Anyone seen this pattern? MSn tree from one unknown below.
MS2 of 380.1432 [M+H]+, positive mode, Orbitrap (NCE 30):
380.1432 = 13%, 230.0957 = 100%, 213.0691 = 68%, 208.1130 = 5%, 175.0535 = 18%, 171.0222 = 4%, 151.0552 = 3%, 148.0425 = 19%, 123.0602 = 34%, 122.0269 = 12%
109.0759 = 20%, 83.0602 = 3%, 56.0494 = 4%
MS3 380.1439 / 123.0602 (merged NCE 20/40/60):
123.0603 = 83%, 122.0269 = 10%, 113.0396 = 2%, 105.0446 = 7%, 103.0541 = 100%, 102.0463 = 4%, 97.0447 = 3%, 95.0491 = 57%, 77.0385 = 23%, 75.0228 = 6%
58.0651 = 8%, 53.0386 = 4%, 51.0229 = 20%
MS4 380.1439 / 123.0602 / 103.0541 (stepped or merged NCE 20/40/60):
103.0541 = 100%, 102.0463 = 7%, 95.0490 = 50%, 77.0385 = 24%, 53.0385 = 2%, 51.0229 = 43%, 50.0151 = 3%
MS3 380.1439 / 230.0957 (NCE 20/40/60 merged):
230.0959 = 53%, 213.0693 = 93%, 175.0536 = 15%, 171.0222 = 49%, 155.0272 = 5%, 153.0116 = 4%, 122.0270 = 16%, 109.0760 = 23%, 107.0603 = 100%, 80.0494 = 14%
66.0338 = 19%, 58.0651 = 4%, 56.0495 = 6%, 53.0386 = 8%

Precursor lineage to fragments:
C18H23FN3O3S+, minus C10H15N3O3S gives C8H8F+, minus FH gives C8H7+
C18H23FN3O3S+, minus C9H7FO gives C9H16N3O2S+
Q: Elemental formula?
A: C18H22FN3O3S
Q: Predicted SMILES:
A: Cn1cc(C2CS(=O)(=O)CCCN2C(=O)CCc2ccccc2F)cn1
